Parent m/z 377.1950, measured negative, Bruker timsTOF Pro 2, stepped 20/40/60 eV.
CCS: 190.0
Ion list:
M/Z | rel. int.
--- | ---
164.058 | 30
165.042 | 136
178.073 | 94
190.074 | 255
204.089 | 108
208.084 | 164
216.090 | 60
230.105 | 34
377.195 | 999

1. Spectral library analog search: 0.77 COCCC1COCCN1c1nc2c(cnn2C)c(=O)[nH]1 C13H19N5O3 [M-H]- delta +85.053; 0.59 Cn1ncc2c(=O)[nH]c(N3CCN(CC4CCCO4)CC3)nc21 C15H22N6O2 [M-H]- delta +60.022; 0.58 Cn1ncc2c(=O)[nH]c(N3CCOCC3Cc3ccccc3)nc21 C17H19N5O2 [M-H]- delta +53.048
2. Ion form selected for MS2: [M-H]-
3. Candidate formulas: C17H26N6O4 (+1.9 ppm), C14H30ClF3N4O2 (+3.5 ppm), C19H32F2O3S (-4.6 ppm), C18H31FO7 (-8.2 ppm); 52 CHNOPSFCl formulas within 10 ppm
4. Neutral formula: C17H26N6O4
5. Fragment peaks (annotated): 216.090 C10H10N5O-, 208.084 C8H10N5O2-, 204.089 C9H10N5O-, 190.074 C8H8N5O-, 178.073 C7H8N5O-
6. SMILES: CC(C)OCC(=O)NCC1(C)CN(c2nc3c(cnn3C)c(=O)[nH]2)CCO1
